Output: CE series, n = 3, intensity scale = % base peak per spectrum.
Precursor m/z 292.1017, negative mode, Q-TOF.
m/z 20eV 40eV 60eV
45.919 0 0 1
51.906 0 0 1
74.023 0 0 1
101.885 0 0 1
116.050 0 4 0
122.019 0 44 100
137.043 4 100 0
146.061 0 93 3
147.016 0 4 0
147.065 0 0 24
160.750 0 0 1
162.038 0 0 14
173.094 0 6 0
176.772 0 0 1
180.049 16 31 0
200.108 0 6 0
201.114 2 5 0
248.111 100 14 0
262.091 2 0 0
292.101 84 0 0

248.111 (C14H18NOS-) is most intense at low collision energy but is overtaken by 122.019 (C7H6S-) at high collision energy.
Note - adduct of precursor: [M-H]-. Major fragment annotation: 248.111 C14H18NOS-, 180.049 C9H10NOS-, 162.038 C9H8NS-, 146.061 C9H8NO-, 137.043 C8H9S-, 122.019 C7H6S-. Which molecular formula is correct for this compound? C15H19NO3S. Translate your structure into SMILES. C1(C)(C(=O)O)CCN(C(=O)c2ccc(CSC)cc2)C1.
